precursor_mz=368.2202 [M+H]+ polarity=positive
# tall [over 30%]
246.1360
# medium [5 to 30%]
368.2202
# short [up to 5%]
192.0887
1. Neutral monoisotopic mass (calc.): 367.2121
2. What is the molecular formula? C19H25N7O
3. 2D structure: CN(Cc1ccccn1)C1CCCN(c2nc3c(cnn3C)c(=O)[nH]2)CC1
4. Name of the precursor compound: 1-methyl-6-(4-{methyl[(pyridin-2-yl)methyl]amino}azepan-1-yl)-1H,4H,5H-pyrazolo[3,4-d]pyrimidin-4-one
5. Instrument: Bruker timsTOF Pro 2
6. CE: 20 eV
7. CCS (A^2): 181.2
